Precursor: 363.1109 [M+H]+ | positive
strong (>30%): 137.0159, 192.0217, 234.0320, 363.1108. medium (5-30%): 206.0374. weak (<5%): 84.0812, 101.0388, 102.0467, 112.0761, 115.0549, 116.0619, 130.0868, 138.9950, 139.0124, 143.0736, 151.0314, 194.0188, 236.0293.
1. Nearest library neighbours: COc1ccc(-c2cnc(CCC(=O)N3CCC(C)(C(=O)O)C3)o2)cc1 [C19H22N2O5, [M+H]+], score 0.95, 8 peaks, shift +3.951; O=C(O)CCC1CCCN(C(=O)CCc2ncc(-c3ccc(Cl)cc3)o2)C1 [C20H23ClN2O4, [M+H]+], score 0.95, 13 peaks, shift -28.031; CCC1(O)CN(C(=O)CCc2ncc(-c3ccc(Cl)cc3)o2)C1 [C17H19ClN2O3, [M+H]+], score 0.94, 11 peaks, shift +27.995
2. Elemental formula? C18H19ClN2O4
3. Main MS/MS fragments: 234.0320 C12H9ClNO2+; 206.0374 C11H9ClNO+; 192.0217 C10H7ClNO+
4. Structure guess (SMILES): Clc1ccc(-c2cnc(CCC(=O)N3CCC(C)(C(=O)O)C3)o2)cc1
5. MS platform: Bruker timsTOF Pro 2
6. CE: stepped 20/40/60 eV
7. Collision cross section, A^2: 189.7
